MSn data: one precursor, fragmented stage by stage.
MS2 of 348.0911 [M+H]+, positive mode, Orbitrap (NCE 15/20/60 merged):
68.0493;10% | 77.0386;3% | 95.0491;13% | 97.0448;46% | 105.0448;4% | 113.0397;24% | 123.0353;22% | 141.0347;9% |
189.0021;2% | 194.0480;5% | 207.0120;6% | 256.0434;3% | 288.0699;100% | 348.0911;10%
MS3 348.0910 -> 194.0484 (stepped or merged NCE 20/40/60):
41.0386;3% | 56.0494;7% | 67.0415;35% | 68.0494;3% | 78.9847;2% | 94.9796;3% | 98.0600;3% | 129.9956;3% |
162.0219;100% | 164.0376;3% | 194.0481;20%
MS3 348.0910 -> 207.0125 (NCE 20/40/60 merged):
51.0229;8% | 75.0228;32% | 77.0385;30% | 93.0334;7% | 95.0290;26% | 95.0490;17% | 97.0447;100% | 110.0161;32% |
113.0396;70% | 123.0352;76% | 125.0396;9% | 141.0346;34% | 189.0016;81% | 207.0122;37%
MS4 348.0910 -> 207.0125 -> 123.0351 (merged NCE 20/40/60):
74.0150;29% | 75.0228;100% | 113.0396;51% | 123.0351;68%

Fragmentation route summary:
C14H19FNO6S+ -(C8H7FO2)-> C6H12NO4S+
{"formula": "C14H18FNO6S", "smiles": "COC(=O)C1CC(OC)CN1S(=O)(=O)c1cc(F)ccc1OC"}
